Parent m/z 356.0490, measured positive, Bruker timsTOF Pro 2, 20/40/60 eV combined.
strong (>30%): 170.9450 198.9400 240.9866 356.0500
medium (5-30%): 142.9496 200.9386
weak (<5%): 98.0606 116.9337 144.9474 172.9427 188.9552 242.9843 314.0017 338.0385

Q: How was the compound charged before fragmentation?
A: [M+H]+
Q: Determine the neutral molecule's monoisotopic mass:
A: 355.0419
Q: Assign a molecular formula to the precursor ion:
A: C15H19BrNO4+
Q: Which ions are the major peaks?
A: 240.9866 C10H10BrO2+; 198.9400 C7H4BrO2+; 170.9450 C6H4BrO+; 142.9496 C5H4Br+
Q: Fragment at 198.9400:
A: C7H4BrO2+
Q: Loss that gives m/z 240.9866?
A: C5H9NO2
Q: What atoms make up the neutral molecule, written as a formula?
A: C15H18BrNO4
Q: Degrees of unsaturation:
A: 7
Q: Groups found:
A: carboxylic acid, amide, benzene ring, pyrrolidine, aryl bromide
Q: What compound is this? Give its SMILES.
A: CC(C)Oc1cc(Br)cc(C(=O)N2CCC(C(=O)O)C2)c1
